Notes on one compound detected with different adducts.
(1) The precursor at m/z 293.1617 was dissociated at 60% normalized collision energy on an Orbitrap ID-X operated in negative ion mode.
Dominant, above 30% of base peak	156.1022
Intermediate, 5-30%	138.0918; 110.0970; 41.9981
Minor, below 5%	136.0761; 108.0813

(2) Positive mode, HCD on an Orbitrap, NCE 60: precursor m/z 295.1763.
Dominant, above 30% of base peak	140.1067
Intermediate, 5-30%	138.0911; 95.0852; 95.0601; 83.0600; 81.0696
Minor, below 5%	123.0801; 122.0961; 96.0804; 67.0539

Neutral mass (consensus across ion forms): 294.1690 from 293.1617 as [M-H]-, 294.1690 from 295.1763 as [M+H]+
{"formula": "C14H22N4O3", "fragments": "from the [M+H]+ precursor, 140.1067 C8H14NO+, 138.0911 C8H12NO+, 95.0852 C7H11+, 95.0601 C5H7N2+, 83.0600 C4H7N2+", "smiles": "Cc1[nH]ncc1CNC(=O)N1CCCCC1CCC(=O)O"}
